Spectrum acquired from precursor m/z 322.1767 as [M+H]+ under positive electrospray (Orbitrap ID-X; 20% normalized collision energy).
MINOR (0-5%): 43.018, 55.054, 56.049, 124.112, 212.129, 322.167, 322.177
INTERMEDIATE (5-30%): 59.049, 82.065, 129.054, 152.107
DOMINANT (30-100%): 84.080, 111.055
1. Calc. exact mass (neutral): 321.1689
2. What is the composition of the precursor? C16H24N3O4+
3. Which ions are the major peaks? 212.129 C11H18NO3+, 152.107 C9H14NO+, 129.054 C6H9O3+, 111.055 C5H7N2O+, 84.080 C5H10N+, 82.065 C5H8N+, 59.049 C3H7O+
4. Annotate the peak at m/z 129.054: C6H9O3+
5. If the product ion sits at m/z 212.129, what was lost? C5H6N2O
6. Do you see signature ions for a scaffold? 84.080 = tetrahydropyridinium (piperidine type)
7. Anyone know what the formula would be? C16H23N3O4
8. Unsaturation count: 7
9. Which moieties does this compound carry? ester, amide, piperidine, pyrimidine
10. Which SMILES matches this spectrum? CC(=O)OC(C)(C)C(=O)N1CCC(Oc2ccnc(C)n2)CC1
